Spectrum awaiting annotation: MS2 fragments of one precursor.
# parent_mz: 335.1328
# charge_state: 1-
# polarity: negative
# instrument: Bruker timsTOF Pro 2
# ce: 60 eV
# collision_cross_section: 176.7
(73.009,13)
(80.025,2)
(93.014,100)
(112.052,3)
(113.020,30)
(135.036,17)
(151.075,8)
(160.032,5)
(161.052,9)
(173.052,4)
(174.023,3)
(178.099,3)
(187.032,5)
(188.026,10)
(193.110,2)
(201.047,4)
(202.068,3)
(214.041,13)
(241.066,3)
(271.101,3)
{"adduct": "[M-H]-", "formula": "C16H18F2N4O2", "smiles": "COCc1n[nH]c(C2CCCCN2C(=O)c2cc(F)ccc2F)n1"}
